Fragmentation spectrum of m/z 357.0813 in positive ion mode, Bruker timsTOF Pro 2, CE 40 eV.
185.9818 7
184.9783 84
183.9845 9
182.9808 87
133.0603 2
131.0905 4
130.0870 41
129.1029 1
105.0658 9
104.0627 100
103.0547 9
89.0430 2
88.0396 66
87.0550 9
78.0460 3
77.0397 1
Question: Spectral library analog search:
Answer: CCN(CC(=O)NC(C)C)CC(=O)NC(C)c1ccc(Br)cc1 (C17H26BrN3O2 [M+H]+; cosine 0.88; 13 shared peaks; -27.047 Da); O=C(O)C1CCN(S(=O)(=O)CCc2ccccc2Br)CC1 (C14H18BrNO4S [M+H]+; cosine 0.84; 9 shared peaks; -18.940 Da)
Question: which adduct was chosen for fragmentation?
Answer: [M+H]+
Question: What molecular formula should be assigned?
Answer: C15H21BrN2O3
Question: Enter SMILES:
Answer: CC(NC(=O)CN(CC(=O)O)C(C)C)c1ccc(Br)cc1
